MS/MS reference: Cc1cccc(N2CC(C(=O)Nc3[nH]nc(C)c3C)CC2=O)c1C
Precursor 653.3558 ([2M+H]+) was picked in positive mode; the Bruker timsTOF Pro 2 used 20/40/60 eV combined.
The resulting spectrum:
#mass/charge,Intensity,assignment
112.087,0.305,C5H10N3+
134.097,0.049,C9H12N+
166.098,0.066,C8H12N3O+
188.108,0.041,C12H14NO+
194.093,0.136,C9H12N3O2+
206.095,0.060,
216.103,0.299,C13H14NO2+
327.182,1.000,C18H23N4O2+
Ion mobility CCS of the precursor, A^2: 269.0
